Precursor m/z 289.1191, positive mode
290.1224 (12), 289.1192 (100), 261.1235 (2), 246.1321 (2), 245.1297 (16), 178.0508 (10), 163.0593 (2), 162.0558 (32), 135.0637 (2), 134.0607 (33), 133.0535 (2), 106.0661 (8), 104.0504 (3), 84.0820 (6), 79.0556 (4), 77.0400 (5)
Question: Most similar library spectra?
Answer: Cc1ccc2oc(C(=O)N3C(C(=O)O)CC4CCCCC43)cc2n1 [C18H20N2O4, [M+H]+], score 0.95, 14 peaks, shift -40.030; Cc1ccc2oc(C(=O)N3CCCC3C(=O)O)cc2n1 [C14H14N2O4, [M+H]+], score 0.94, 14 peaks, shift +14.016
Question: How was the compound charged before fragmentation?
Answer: [M+H]+
Question: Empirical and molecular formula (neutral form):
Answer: C15H16N2O4
Question: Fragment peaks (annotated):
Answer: 245.1297 C14H17N2O2+; 162.0558 C9H8NO2+; 134.0607 C8H8NO+; 106.0661 C7H8N+; 84.0820 C5H10N+
Question: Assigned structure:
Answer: Cc1ccc2oc(C(=O)N3CCCCC3C(=O)O)cc2n1
Question: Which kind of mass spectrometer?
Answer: Bruker timsTOF Pro 2
Question: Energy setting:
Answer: stepped 20/40/60 eV
Question: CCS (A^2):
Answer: 171.3
